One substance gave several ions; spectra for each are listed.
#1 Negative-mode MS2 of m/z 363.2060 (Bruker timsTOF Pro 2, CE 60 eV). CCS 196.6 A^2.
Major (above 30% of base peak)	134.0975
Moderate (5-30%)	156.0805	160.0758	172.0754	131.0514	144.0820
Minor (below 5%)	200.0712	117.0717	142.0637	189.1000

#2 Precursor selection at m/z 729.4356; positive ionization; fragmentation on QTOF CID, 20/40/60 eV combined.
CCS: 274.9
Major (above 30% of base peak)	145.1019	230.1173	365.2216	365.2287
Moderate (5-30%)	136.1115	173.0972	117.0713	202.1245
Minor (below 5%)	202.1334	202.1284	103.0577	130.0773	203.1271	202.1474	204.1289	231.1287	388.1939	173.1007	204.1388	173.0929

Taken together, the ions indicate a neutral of 364.2133 from 363.2060 as [M-H]-; 364.2142 from 729.4356 as [2M+H]+.
Q: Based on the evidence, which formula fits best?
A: C23H28N2O2
Q: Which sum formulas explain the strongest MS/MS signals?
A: from the [2M+H]+ precursor, 202.1474 C13H18N2+; 202.1245 C13H16NO+; 173.0972 C12H13O+; 145.1019 C11H13+; 117.0713 C9H9+
Q: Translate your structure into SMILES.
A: Cc1cccc(C2(C(=O)NCC(=O)Nc3c(C)cc(C)cc3C)CCC2)c1
